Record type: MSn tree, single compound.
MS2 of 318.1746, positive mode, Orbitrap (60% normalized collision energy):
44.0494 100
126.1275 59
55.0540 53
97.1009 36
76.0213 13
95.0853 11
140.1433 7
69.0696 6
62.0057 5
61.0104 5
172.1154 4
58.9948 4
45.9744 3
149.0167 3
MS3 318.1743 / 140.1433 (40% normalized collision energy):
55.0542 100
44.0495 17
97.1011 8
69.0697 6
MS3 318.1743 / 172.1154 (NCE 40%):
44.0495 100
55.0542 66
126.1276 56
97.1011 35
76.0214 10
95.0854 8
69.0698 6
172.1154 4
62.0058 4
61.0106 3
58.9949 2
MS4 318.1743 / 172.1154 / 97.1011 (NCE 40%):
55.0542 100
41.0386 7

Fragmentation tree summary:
C16H24N5S+, minus C7H6N4S gives C9H18N+
C16H24N5S+, minus C7H6N4 gives C9H18NS+, minus C2H5NS gives C7H13+
How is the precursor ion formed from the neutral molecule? [M+H]+
Which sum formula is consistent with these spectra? C16H23N5S
What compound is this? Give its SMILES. c1ccc(-n2nnnc2SCCNCC2CCCCC2)cc1
